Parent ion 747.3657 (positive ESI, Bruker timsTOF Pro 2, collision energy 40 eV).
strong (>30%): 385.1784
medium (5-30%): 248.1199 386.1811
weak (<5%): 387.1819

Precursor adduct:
[2M+Na]+
Give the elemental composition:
C17H26N6OS
Formula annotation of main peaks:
385.1784 C17H26N6NaOS+, 248.1199 C11H19N3NaS+
Double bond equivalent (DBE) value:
8
Molecular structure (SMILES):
Cc1nn(C)cc1NC(=O)N1CCC(CN(C)Cc2scnc2C)C1
